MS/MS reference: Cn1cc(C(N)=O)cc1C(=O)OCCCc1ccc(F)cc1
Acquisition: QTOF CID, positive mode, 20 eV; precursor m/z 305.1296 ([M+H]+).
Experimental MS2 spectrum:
strong (>30%): 109.045 305.131
medium (5-30%): 82.065 108.045 125.071 126.056 137.077 151.051 262.124 288.104
weak (<5%): 152.035 169.061
CCS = 165.1
